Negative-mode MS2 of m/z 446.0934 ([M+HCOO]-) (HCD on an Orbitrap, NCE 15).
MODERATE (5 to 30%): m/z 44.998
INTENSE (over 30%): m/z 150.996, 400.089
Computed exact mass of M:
401.0965
Q: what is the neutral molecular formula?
C20H20ClN3O2S
Neutral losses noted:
CH2O2 (formic acid from the adduct) to 400.089
Which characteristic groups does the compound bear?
amide, benzene ring, thiophene, pyrimidine, aryl chloride
Q: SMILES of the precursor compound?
O=C(NCCn1cnc2ccsc2c1=O)C1(c2ccc(Cl)cc2)CCCC1
